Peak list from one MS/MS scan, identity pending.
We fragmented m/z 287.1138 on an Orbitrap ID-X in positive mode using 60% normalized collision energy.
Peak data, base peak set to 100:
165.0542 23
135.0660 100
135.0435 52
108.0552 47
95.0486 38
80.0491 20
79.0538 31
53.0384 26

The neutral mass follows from [M+H]+ as 287.1138 - 1.0073 = 286.1065 Da.
Mass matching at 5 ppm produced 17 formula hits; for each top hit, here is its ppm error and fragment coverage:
C14H14N4O3 -0.2 ppm, 100%
C9H15ClN8O +2.8 ppm, 100%
C8H15N8O2P +3.4 ppm, 100%
C11H15FN4O4 -4.2 ppm, 100%
Tied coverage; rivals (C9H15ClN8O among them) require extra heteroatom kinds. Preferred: C14H14N4O3, -0.2 ppm, RDBE 10.
Explaining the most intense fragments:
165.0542 C9H9O3+, loss of C5H6N4
135.0660 C6H7N4+, loss of C8H8O3
135.0435 C8H7O2+, loss of C6H8N4O; methylenedioxybenzyl or methoxybenzoyl
108.0552 C5H6N3+, loss of C9H9NO3
95.0486 C6H7O+, loss of C8H8N4O2
79.0538 C6H7+, loss of C8H8N4O3
All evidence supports C14H14N4O3 with the connectivity COc1cc2c(cc1CNc1n[nH]c(C)c1C#N)OCO2.
